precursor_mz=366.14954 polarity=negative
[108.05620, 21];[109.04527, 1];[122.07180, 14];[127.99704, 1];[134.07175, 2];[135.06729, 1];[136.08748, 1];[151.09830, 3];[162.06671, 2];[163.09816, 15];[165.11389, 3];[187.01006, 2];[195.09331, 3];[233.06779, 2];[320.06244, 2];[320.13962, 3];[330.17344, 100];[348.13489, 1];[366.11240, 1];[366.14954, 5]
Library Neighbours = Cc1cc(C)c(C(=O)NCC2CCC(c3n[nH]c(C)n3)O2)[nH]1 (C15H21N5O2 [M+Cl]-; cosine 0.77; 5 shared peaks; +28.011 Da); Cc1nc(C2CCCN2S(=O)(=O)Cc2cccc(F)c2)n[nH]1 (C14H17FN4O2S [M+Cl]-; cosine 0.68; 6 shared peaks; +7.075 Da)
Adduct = [M+Cl]-
Formula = C17H22FN5O
Fragments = 330.17344 C17H21FN5O-; 165.11389 C8H13N4-; 163.09816 C8H11N4-; 122.07180 C6H8N3-; 108.05620 C5H6N3-
Smiles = Cc1nc(C2CCN(CC(=O)NCc3ccc(C)c(F)c3)C2)n[nH]1
Instrument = Orbitrap ID-X
Collision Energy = NCE 15/20/60 merged
